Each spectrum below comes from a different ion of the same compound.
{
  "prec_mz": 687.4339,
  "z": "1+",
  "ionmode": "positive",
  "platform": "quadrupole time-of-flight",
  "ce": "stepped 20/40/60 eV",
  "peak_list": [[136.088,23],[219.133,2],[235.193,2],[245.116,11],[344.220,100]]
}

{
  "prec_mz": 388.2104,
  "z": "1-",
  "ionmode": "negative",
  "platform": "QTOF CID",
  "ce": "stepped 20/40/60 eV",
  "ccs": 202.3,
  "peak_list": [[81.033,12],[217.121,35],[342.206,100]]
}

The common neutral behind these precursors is 343.2133 from 687.4339 as [2M+H]+; 343.2122 from 388.2104 as [M+HCOO]-.
Question: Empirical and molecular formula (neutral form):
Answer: C17H25N7O
Question: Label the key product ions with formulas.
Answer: from the [M+HCOO]- precursor, 342.206 C17H24N7O-, 217.121 C10H13N6-, 81.033 C5H5O-
Question: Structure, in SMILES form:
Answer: CCCC1CC1NC(=O)Nc1cnn(Cc2nnc3n2CCCC3)c1
